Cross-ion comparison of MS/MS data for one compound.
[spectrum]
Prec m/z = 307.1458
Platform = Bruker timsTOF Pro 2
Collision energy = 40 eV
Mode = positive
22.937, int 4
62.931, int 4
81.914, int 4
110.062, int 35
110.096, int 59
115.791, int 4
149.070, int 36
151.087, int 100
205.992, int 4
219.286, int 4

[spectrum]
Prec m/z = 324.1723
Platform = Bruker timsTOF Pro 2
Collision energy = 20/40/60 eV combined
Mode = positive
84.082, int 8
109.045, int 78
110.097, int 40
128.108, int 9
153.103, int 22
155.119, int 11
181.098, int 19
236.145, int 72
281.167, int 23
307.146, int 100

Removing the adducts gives 323.1651 from 307.1458 as [M+H-NH3]+; 323.1650 from 324.1723 as [M+H]+.
What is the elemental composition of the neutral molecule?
C16H22FN3O3
MS2 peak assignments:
from the [M+H-NH3]+ precursor, 151.087 C8H11N2O+; 149.070 C8H9N2O+; 110.096 C7H12N+
Can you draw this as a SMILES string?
CC(C(=O)NC(N)=O)N1CCCC(OCc2ccccc2F)C1
